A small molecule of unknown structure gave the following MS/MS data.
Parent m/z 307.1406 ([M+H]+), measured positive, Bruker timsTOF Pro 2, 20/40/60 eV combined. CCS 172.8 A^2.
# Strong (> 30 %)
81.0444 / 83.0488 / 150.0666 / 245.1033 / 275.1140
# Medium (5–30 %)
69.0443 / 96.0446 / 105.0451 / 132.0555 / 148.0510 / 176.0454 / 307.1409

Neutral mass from [M+H]+: 307.1406 - 1.0073 = 306.1333 Da.
How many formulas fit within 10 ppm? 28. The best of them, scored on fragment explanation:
C14H18N4O4 +1.7 ppm, 100%
C12H20F2N4OS +2.4 ppm, 78%
C9H19ClN8O2 +4.5 ppm, 73%
C12H15FN8O -6.4 ppm, 81%
C12H17F3N4O2 +9.7 ppm, 78%
Highest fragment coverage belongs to C14H18N4O4, which deviates by +1.7 ppm and has RDBE 8.
Sub-formulas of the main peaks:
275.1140 C13H15N4O3+, loss of methanol (CH4O)
245.1033 C12H13N4O2+, loss of C2H6O2
150.0666 C7H8N3O+, loss of C7H11NO3
148.0510 C7H6N3O+, loss of C7H13NO3
132.0555 C7H6N3+, loss of C7H13NO4
83.0488 C5H7O+, loss of C9H12N4O3
81.0444 C4H5N2+, loss of C10H14N2O4
Rough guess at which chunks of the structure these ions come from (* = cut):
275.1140 *C1CCOCC1NC(=O)c1cc(Cn2cccn2)on1
150.0666 *c1cc(Cn2cccn2)on1
148.0510 *c1cc(Cn2cccn2)on1
83.0488 *C1CCOCC1*
Here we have rac-N-[(3R,4R)-4-methoxyoxan-3-yl]-5-[(1H-pyrazol-1-yl)methyl]-1,2-oxazole-3-carboxamide, C14H18N4O4, whose SMILES is COC1CCOCC1NC(=O)c1cc(Cn2cccn2)on1.
